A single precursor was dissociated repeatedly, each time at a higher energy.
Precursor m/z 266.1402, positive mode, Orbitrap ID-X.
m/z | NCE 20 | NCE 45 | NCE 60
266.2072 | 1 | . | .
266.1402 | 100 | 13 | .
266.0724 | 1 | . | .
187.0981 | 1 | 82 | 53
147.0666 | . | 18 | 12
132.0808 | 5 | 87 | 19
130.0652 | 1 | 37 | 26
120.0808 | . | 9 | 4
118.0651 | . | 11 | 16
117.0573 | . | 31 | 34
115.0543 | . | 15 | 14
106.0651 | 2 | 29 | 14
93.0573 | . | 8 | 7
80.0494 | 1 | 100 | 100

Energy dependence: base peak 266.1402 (C15H16N5+) at low CE -> 80.0494 (C5H6N+) at high CE.
What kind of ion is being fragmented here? [M+H]+
Elemental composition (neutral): C15H15N5
Canonical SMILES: Cc1cc(C#N)nc(N2CCCC2c2cccnc2)n1
